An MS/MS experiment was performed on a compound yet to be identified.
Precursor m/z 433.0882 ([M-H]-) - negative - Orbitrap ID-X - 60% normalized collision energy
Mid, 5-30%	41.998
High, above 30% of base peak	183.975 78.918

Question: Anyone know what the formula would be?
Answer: C19H23BrN4O3
Question: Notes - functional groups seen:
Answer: amide; methoxy; benzene ring; piperidine; pyrazole; aryl bromide
Question: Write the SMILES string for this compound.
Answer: COc1nn(C)cc1C(=O)N1CCC(C(=O)Nc2ccc(Br)c(C)c2)CC1
